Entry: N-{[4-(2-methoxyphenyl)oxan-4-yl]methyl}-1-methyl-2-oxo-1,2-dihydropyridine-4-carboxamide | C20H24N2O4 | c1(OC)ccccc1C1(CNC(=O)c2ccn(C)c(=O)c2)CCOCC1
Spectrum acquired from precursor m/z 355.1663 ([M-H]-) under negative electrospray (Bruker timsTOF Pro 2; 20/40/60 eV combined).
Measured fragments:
106.0293 : 3% [C6H4NO-]; 108.0440 : 8% [C6H6NO-]; 134.0235 : 4% [C7H4NO2-]; 188.1072 : 53% [C12H14NO-]; 266.1170 : 10% [C17H16NO2-]; 266.1313 : 2%; 295.1444 : 2% [C18H19N2O2-]; 323.1401 : 100% [C19H19N2O3-]; 355.1669 : 78% [C20H23N2O4-]
